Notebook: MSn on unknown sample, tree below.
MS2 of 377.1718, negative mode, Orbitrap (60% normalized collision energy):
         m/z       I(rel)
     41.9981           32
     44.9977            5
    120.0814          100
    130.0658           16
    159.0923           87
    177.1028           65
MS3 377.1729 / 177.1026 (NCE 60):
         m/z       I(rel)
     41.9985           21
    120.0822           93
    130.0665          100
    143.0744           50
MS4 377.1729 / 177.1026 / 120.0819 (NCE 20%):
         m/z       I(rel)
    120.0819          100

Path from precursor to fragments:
C20H21N6O2-, minus C10H8N4O gives C10H13N2O-, minus C2H3NO gives C8H10N-
1. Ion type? [M-H]-
2. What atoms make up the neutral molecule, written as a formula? C20H22N6O2
3. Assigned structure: Cc1cccc(C)c1NC(=O)CNC(=O)NCc1ccnc(-n2ccnc2)c1
